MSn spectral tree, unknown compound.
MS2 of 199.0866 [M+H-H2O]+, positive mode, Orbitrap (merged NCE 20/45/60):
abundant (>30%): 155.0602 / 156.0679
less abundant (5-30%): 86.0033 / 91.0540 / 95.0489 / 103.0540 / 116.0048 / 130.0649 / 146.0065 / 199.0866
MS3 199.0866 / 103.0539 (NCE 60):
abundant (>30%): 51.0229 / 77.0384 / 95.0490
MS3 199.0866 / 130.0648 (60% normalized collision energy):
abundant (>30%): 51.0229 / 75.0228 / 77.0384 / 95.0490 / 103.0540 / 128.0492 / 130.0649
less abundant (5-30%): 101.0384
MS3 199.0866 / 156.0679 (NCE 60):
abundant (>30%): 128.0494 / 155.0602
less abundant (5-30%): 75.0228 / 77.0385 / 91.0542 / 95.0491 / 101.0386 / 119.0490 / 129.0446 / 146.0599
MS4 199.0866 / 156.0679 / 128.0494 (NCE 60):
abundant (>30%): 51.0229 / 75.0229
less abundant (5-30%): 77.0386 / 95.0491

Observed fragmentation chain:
C12H11N2O+, minus C2H3O gives C10H8N2+, minus CH2N gives C9H6N+
FORMULA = C12H12N2O2
SMILES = n1c(C(=O)O)cc(C)n1-c1ccc(C)cc1
